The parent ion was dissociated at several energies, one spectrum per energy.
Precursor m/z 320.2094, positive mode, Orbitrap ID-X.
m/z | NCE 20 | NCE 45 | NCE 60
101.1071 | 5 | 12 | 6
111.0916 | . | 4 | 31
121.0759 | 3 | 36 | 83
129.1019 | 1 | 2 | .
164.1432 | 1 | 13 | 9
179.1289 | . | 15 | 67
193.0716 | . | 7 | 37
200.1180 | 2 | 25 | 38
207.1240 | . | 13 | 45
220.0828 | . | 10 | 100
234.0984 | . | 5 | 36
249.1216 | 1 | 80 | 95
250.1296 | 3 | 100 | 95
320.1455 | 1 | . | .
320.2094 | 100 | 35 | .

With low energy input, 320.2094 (C16H26N5O2+) is the prominent product ion; with high energy input, 220.0828 (C9H10N5O2+) is.
Adduct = [M+H]+
Fragments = 250.1296 C11H16N5O2+; 249.1216 C11H15N5O2+; 234.0984 C10H12N5O2+; 220.0828 C9H10N5O2+; 207.1240 C10H15N4O+; 193.0716 C8H9N4O2+; 179.1289 C9H15N4+
Formula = C16H25N5O2
Smiles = CCCCCn1c(N2CCCCC2)nc2c1c(=O)[nH]c(=O)n2C
Name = 3-methyl-7-pentyl-8-piperidin-1-ylpurine-2,6-dione
